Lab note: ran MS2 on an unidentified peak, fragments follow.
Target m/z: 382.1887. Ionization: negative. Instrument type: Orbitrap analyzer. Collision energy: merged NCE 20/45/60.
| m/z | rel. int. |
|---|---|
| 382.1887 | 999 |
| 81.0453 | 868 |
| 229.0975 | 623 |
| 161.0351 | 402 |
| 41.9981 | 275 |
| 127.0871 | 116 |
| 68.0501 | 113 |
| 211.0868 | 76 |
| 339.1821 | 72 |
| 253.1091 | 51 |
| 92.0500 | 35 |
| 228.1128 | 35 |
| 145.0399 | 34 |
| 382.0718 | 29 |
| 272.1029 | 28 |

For [M-H]- the neutral molecule weighs 382.1887 + 1.0073 = 383.1960.
Considering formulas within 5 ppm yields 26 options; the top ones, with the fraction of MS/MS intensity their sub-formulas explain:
C20H25N5O3 +0.6 ppm, 100%
C12H29N7O5S +2.3 ppm, 100%
C14H26N9O2P +3.3 ppm, 98%
Rather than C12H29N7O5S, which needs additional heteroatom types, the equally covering C20H25N5O3 is selected (+0.6 ppm, RDBE 11).
Product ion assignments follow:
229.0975 C13H13N2O2-, loss of C7H11N3O
161.0351 C8H5N2O2-, loss of C12H19N3O
127.0871 C6H11N2O-, loss of C14H13N3O2
81.0453 C4H5N2-, loss of C16H19N3O3
41.9981 CNO-, loss of C19H24N4O2; cyanate
Fragment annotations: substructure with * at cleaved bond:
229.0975 *c1ccccc1C(=O)N1CCC(C(N)=O)CC1
127.0871 *N1CCC(C(N)=O)CC1
81.0453 *c1cc(C)nn1*
Candidate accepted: CCn1nc(C)cc1C(=O)Nc1ccccc1C(=O)N1CCC(C(N)=O)CC1, C20H25N5O3.
